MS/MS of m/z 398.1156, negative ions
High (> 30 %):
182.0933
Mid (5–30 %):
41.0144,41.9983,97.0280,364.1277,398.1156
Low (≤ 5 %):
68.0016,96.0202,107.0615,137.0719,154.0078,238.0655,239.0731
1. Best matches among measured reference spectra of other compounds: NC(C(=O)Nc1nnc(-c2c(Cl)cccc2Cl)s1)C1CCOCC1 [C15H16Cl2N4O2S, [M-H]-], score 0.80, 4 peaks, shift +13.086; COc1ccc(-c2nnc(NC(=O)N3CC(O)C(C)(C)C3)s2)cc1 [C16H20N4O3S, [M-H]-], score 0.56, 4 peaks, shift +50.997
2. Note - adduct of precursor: [M-H]-
3. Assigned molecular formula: C18H20F3N3O2S
4. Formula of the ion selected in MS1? C18H19F3N3O2S-
5. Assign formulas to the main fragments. 238.0655 C10H12N3O2S-; 137.0719 C7H9N2O-; 41.9983 CNO-; 41.0144 CHN2-
6. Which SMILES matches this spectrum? NC(C(=O)Nc1ncc(Cc2ccc(C(F)(F)F)cc2)s1)C1CCOCC1
7. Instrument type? Orbitrap ID-X, MSn scans merged into one pseudo-MS2
8. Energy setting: merged NCE 20/30/40/60
